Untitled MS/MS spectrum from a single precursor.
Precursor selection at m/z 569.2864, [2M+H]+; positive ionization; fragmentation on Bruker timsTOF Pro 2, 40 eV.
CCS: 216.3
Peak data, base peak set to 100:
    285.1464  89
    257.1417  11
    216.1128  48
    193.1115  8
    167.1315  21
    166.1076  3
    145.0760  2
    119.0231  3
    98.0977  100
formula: C14H16N6O
smiles: N#Cc1c[nH]c(C(=O)N2CCC(Cn3ccnn3)CC2)c1
